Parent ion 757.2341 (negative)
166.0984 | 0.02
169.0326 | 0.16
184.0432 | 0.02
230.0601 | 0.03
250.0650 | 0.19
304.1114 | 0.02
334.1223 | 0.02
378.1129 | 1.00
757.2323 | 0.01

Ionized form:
[2M-H]-
Neutral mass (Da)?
379.1202
Which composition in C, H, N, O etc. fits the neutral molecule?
C17H21N3O5S
2D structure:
CCc1ccc(S(=O)(=O)Nc2ccn(C3CCOCC3)n2)cc1C(=O)O
Name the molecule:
2-ethyl-5-{[1-(oxan-4-yl)-1H-pyrazol-3-yl]sulfamoyl}benzoic acid
MS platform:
Bruker timsTOF Pro 2
Energy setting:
20/40/60 eV combined
Collision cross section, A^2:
254.5
